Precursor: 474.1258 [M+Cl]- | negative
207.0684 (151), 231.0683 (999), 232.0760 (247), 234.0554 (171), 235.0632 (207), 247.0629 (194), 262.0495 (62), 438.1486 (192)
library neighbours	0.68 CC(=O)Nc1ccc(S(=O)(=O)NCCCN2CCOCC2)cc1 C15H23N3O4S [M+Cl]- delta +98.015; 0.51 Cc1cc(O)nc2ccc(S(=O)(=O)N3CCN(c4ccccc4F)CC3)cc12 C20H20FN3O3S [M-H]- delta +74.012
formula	C23H25N3O4S
precursor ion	C23H25ClN3O4S-
neutral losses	ClH (hydrogen chloride) to 438.1486
class	Isoquinolines and derivatives / Isoquinolones and derivatives
smiles	O=c1[nH]c2c(c3ccccc13)Cc1cc(S(=O)(=O)NCCCN3CCOCC3)ccc1-2
instrument	Orbitrap ID-X
collision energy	60% (normalized)
